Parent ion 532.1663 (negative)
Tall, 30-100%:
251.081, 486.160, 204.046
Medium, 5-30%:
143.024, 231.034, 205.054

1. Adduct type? [M+HCOO]-
2. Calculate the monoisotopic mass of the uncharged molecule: 487.1678
3. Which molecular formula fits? C26H25N5O3S
4. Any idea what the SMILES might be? COc1ccccc1C(=O)Nc1ccc(-c2nnc(SCC(=O)Nc3ccc(C)cc3)n2C)cc1
5. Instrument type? Orbitrap ID-X
6. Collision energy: merged NCE 15/20/60
